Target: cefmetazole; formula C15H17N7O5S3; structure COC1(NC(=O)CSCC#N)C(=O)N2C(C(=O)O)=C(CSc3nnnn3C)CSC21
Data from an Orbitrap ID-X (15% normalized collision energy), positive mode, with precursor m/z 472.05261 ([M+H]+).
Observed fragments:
156.01123,21
198.02202,7
201.03276,100
215.04845,41
243.04324,10
284.05197,7
310.03128,11
328.04159,59
